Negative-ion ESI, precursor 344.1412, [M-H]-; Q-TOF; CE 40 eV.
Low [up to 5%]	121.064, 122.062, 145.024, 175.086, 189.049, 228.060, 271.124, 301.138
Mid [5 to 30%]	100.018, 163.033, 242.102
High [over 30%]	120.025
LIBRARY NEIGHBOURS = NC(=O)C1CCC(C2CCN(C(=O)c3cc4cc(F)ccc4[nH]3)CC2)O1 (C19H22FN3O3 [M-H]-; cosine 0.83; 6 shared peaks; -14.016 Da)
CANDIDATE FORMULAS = C18H20FN3O3 (-1.1 ppm), C19H24NO3P (-2.6 ppm), C14H24N3O5P (+9.0 ppm); 60 CHNOPSFCl formulas within 10 ppm
FORMULA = C18H20FN3O3
SMILES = Fc1ccc(C(=O)N2CCC(C3OCCC3C(N)=O)CC2)cc1C#N
